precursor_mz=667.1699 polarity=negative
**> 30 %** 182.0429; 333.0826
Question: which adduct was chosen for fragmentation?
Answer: [2M-H]-
Question: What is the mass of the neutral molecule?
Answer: 334.0889
Question: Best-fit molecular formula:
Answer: C12H13F3N4O4
Question: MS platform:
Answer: Bruker timsTOF Pro 2
Question: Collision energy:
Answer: 20 eV
Question: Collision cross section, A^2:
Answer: 237.2
